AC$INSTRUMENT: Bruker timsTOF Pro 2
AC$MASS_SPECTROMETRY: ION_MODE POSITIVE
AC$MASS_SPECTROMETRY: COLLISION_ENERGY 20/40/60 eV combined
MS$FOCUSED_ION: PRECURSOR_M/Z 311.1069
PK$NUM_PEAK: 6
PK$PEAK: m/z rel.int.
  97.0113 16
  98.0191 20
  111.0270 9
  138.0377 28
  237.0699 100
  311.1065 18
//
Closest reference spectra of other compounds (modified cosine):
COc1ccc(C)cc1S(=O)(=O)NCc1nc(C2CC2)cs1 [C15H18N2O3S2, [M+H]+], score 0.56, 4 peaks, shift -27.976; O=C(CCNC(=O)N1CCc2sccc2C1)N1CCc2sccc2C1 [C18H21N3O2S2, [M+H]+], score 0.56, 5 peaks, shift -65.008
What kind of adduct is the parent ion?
[M+H]+
Formula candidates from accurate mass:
C14H18N2O4S (+2.9 ppm), C9H18F4N2O3S (+7.1 ppm), C11H19F5O2S (-9.6 ppm); 55 CHNOPSFCl formulas within 10 ppm
Molecular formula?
C14H18N2O4S
Formula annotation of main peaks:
237.0699 C11H13N2O2S+; 138.0377 C7H8NS+; 111.0270 C6H7S+
Identify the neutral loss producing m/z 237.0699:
C3H6O2
What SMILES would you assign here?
O=C1CCC(=O)N1Cc1nc(C(C)(C)C(=O)OCC)cs1
